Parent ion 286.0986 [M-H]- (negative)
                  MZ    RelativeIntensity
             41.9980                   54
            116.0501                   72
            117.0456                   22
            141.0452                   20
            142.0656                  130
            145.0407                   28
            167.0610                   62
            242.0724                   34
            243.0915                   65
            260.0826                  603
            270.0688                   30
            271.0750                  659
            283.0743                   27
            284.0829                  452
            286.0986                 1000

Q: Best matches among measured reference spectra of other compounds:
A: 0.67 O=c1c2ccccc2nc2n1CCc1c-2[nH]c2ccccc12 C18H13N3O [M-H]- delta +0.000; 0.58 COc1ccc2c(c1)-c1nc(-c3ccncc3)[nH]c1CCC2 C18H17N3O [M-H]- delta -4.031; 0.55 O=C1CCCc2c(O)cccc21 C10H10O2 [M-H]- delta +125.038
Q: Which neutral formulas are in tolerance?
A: C18H13N3O (+0.1 ppm), C10H14F5N3O (+0.6 ppm), C10H23ClNO4P (+1.9 ppm), C8H22N3O4PS (-3.4 ppm), C9H22ClN3O3S (-4.1 ppm); 17 CHNOPSFCl formulas within 5 ppm
Q: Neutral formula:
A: C18H13N3O
Q: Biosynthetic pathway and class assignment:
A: Alkaloids / Tryptophan alkaloids / Carboline alkaloids
Q: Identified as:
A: Parvine
Q: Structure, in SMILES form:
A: O=c1c2cnccc2cc2n1CCc1c-2[nH]c2ccccc12
Q: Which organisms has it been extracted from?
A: Sarcocephalus latifolius, Sarcocephalus pobeguinii and others
Q: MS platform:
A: Orbitrap ID-X
Q: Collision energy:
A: 60% (normalized)
